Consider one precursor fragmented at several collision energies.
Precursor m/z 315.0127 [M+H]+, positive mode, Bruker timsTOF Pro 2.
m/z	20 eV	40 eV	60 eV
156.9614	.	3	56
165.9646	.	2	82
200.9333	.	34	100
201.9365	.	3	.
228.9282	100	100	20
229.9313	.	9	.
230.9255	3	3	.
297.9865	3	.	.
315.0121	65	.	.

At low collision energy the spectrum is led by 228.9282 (C9H3Cl2OS+); at high energy, 200.9333 (C8H3Cl2S+) takes over.
- Which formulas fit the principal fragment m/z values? 228.9282 C9H3Cl2OS+, 200.9333 C8H3Cl2S+, 165.9646 C8H3ClS+
- Neutral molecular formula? C13H12Cl2N2OS
- So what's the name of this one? 1-(3,6-dichloro-1-benzothiophene-2-carbonyl)pyrrolidin-3-amine
- Best-matching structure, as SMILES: NC1CCN(C(=O)c2sc3cc(Cl)ccc3c2Cl)C1
